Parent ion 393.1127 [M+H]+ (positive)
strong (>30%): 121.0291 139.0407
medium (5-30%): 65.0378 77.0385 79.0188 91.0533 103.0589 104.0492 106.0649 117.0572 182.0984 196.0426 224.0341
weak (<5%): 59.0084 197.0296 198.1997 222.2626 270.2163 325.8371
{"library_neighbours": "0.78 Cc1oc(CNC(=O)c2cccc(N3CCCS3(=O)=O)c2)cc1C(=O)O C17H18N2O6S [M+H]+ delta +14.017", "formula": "C18H20N2O6S", "fragments": "121.0291 C7H5O2+; 117.0572 C8H7N+; 79.0188 C5H3O+; 77.0385 C6H5+; 65.0378 C5H5+", "groups": "carboxylic acid, amide, aniline nitrogen, sulfonamide, benzene ring, furan", "smiles": "Cc1oc(CN(C)C(=O)c2cccc(N3CCCS3(=O)=O)c2)cc1C(=O)O", "instrument": "Bruker timsTOF Pro 2", "collision_energy": "60 eV", "ccs": "199.6"}
